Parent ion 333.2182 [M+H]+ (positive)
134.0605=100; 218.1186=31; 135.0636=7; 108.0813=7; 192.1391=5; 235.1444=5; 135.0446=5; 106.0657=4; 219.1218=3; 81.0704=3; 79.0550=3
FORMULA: C19H28N2O3
PRECURSOR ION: C19H29N2O3+
FRAGMENTS: 218.1186 C13H16NO2+; 134.0605 C8H8NO+; 108.0813 C7H10N+
SMILES: Cc1cc(C(=O)NCCC2(O)CCC2)ccc1NC(=O)CC(C)C
INSTRUMENT: Bruker timsTOF Pro 2
COLLISION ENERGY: 40 eV
CCS: 192.9
